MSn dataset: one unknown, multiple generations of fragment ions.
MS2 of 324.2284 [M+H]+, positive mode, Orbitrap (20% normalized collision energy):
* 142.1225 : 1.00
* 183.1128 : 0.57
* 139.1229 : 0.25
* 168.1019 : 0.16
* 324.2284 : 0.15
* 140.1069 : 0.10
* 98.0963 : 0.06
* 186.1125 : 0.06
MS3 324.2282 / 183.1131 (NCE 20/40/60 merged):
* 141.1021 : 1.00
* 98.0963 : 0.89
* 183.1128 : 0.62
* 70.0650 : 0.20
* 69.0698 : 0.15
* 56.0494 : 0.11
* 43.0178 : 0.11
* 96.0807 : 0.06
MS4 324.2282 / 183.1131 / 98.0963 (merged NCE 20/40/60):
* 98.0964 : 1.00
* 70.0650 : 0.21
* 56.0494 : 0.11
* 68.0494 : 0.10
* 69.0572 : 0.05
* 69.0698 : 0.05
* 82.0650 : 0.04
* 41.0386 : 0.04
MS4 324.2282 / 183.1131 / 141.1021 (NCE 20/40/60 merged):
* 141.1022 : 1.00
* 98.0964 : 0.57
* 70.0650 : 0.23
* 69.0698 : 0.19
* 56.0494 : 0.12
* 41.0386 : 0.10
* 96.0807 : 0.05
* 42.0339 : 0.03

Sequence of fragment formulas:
C17H30N3O3+, minus C8H15NO gives C9H15N2O2+, minus C3H3NO2 gives C6H12N+
C17H30N3O3+, minus C8H15NO gives C9H15N2O2+, minus C2H2O gives C7H13N2O+
{"formula": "C17H29N3O3", "smiles": "CC(=O)N1CCC(NC(=O)N2CCC(C3CCOC3)C2)C(C)C1"}
